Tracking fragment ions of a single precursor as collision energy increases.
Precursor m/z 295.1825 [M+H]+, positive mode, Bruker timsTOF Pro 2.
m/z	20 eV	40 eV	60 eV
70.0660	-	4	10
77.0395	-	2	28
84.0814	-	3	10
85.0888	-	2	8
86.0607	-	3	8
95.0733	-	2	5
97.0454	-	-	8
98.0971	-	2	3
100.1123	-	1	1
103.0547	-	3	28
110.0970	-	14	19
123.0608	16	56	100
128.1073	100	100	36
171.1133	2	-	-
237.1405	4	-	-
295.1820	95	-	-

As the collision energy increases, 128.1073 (C7H14NO+) gives way to 123.0608 (C8H8F+) as the dominant ion.
What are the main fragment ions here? 128.1073 C7H14NO+, 123.0608 C8H8F+, 110.0970 C7H12N+, 103.0547 C8H7+, 84.0814 C5H10N+
What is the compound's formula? C16H23FN2O2
Output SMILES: Cc1cc(CNC(=O)CN2CC(C)OC(C)C2)ccc1F
